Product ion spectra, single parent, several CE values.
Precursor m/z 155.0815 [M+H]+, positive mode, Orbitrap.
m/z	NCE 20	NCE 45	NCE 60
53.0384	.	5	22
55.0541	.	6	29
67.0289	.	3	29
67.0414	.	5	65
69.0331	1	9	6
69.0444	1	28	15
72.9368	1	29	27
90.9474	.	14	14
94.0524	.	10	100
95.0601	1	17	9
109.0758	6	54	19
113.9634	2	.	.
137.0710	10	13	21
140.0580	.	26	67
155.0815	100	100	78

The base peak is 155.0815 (C7H11N2O2+) when the collision energy is low and 94.0524 (C5H6N2+) when it is high.
Assign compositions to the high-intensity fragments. 140.0580 C6H8N2O2+, 137.0710 C7H9N2O+, 109.0758 C6H9N2+, 95.0601 C5H7N2+, 94.0524 C5H6N2+, 69.0444 C3H5N2+, 67.0289 C3H3N2+
What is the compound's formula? C7H10N2O2
Name: 5-isopropyl-1H-pyrazole-3-carboxylic acid
Molecular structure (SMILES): CC(C)c1cc(C(=O)O)n[nH]1
